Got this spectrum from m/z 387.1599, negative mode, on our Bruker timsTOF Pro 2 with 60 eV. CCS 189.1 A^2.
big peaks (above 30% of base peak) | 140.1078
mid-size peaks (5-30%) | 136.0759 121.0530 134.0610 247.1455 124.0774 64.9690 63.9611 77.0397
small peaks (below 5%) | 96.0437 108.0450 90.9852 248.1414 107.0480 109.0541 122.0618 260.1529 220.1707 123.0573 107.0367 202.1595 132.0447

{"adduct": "[M+HCOO]-", "formula": "C16H26N2O4S", "precursor_ion": "C17H27N2O6S-", "fragments": "140.1078 C8H14NO-, 136.0759 C8H10NO-, 121.0530 C7H7NO-", "groups": "amide; sulfone", "smiles": "O=S1(=O)CCC(C(=O)NC)C12CN(C(=O)CC(C)(C)C1CC1)C2"}
